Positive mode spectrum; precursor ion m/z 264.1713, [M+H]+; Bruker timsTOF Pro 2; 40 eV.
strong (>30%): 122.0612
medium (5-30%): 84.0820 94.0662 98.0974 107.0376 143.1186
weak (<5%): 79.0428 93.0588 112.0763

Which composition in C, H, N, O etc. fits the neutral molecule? C14H21N3O2. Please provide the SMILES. C1CCNC(=O)C(N(C)C(=O)c2cc[nH]c2CC)C1.
